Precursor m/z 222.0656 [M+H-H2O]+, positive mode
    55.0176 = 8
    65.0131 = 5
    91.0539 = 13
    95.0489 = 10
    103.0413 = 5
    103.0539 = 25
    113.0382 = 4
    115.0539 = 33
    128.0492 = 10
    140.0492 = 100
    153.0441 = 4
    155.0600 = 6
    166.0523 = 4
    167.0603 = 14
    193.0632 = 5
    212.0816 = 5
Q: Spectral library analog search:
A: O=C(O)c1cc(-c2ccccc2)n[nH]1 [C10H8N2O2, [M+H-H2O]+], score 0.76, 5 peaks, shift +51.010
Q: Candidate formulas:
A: C8H10ClN7 (+1.1 ppm), C13H9N3O2 (-2.5 ppm), C8H9F4N3O (+3.0 ppm); 5 CHNOPSFCl formulas within 5 ppm
Q: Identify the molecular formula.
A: C13H9N3O2
Q: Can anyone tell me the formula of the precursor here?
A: C13H8N3O+
Q: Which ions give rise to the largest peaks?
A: 193.0632 C12H7N3+
Q: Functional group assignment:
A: carboxylic acid; benzene ring; pyrazole; pyrimidine
Q: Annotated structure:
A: O=C(O)c1cnn2c(-c3ccccc3)ccnc12
Q: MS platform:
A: Orbitrap ID-X
Q: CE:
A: 60% (normalized)
